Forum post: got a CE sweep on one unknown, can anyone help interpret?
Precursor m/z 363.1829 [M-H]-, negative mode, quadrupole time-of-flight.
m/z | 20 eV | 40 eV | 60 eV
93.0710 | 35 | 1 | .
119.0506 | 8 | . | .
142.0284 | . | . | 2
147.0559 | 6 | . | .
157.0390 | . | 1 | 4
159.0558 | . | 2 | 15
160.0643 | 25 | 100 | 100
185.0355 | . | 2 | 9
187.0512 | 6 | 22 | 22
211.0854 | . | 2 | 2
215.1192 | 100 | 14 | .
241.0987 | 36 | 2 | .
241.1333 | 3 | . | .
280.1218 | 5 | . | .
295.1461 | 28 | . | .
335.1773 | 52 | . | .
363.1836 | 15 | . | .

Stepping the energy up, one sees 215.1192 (C13H15N2O-) lose its lead to 160.0643 (C9H8N2O-).
Fragments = 335.1773 C21H23N2O2-; 295.1461 C18H19N2O2-; 241.0987 C14H13N2O2-; 215.1192 C13H15N2O-; 187.0512 C10H7N2O2-; 160.0643 C9H8N2O-; 159.0558 C9H7N2O-; 93.0710 C7H9-
Formula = C21H24N4O2
Smiles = C#CCCC1(CCC(=O)Nc2ccc3c(c2)CCC(=O)N3CC2CC2)N=N1
